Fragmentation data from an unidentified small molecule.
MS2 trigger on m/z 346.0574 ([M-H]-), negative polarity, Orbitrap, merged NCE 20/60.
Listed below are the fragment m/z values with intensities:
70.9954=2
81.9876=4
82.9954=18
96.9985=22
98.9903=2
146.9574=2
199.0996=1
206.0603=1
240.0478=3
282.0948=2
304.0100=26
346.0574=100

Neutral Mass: 347.0650
Fragments: 304.0100 C14H10NO3S2-, 82.9954 C4H3S-, 81.9876 C4H2S-
Formula: C17H17NO3S2
Groups: aniline nitrogen, sulfonamide, benzene ring, furan, thiophene
Smiles: CC1CCc2oc3ccc(NS(=O)(=O)c4cccs4)cc3c2C1
